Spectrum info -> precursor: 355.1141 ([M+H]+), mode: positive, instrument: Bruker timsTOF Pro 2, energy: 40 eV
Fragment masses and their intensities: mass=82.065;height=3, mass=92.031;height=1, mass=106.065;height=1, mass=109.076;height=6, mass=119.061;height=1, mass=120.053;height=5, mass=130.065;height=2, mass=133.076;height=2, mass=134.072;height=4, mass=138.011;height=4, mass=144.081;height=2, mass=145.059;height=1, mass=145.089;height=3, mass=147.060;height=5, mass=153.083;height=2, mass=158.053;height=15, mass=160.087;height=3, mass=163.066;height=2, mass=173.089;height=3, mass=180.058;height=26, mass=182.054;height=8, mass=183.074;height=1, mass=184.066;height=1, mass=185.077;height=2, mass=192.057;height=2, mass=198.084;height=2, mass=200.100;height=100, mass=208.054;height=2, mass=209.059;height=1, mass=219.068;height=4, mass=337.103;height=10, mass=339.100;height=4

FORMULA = C16H17ClF2N4O
SMILES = O=C1C(Nc2cnn(CC(F)F)c2)CCCN1c1ccccc1Cl
NAME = 1-(2-chlorophenyl)-3-{[1-(2,2-difluoroethyl)-1H-pyrazol-4-yl]amino}piperidin-2-one
